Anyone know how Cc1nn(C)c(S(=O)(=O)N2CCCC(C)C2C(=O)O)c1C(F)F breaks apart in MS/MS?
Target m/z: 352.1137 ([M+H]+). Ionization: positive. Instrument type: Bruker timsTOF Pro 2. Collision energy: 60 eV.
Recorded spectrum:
70.066 ... 18 <C4H8N+>; 82.065 ... 42 <C5H8N+>; 86.040 ... 27; 90.016 ... 33; 96.081 ... 35 <C6H10N+>; 97.076 ... 25 <C5H9N2+>; 98.097 ... 100 <C6H12N+>; 99.048 ... 18; 104.031 ... 33; 105.039 ... 59; 123.056 ... 43; 127.067 ... 62 <C6H8FN2+>; 131.042 ... 69 <C5H5F2N2+>; 147.073 ... 33 <C6H9F2N2+>; 191.029 ... 21; 209.020 ... 27 <C6H7F2N2O2S+>
